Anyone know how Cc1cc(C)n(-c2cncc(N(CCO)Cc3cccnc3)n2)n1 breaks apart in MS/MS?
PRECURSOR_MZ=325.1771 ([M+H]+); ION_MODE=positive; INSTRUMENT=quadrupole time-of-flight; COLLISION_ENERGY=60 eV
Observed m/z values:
"Mass","INTENSITY"
"92.050","100"
"202.110","29"
"65.038","21"
"144.057","18"
"185.083","15"
"131.061","12"
"146.072","11"
"173.083","11"
